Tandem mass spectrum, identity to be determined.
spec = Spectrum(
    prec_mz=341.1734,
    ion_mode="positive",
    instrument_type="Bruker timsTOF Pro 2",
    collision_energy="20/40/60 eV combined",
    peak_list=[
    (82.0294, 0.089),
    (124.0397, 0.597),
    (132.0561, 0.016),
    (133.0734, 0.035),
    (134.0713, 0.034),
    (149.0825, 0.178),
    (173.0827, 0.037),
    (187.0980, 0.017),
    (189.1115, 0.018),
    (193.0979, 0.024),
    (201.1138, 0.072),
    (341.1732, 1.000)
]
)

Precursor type [M+H]+; M(neutral) = 341.1734 - 1.0073 = 340.1661 Da.
formula_candidates=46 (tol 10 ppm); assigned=C17H20N6O2; error=+4.0 ppm; rdbe=11
Which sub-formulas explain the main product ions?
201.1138 C11H13N4+, loss of C6H8N2O2
173.0827 C9H9N4+, loss of C8H12N2O2
149.0825 C7H9N4+, loss of C10H12N2O2
134.0713 C7H8N3+, loss of C10H13N3O2
124.0397 C6H6NO2+, loss of C11H15N5
82.0294 C4H4NO+, loss of C13H17N5O
Fragment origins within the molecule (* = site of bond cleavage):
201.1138 *CCC(C*)Nc1ccc2nc(C)cn2n1
149.0825 *Nc1ccc2nc(C)cn2n1
134.0713 *c1ccc2nc(C)cn2n1
124.0397 *C(=O)c1nc(C)oc1C
Spectrum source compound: Cc1cn2nc(NC3CCN(C(=O)c4nc(C)oc4C)C3)ccc2n1, C17H20N6O2.
